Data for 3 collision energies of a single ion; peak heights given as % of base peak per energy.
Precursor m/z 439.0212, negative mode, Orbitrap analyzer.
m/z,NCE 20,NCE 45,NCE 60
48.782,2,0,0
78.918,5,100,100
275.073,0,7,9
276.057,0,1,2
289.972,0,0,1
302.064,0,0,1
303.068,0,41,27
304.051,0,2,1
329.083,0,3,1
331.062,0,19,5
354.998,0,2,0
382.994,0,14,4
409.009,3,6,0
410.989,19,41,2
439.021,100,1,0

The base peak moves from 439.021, C20H13BrFN4O2-, at the lowest energy to 78.918, Br-, at the highest.
Anyone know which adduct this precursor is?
[M-H]-
Give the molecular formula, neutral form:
C20H14BrFN4O2
Proposed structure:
Fc1ccc(-c2nc3cnc(Br)cn3c2Nc2ccc3c(c2)OCCO3)cc1
